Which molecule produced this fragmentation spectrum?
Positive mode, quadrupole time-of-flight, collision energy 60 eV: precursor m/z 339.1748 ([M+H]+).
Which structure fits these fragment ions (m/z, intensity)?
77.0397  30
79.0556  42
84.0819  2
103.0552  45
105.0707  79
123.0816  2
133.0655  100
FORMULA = C17H26N2O3S
SMILES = CCc1ccc(C(=O)N2CCC(N(CC)S(C)(=O)=O)CC2)cc1
NAME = N-ethyl-N-[1-(4-ethylbenzoyl)piperidin-4-yl]methanesulfonamide
